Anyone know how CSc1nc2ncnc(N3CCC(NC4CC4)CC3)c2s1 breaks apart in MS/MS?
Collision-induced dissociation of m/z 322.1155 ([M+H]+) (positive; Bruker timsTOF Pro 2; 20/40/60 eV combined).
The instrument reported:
low (<5%): [110.0969 [C7H12N+] 168.9765 [C5H3N3S2+]]
mid (5-30%): [183.9999 [C6H6N3S2+] 194.9800 [C6H3N4S2+] 196.9931 199.0063 213.0080 251.0424 [C10H11N4S2+] 265.0573 [C11H13N4S2+] 266.0607]
high (>30%): [211.0111 [C7H7N4S2+] 322.1160 [C14H20N5S2+]]
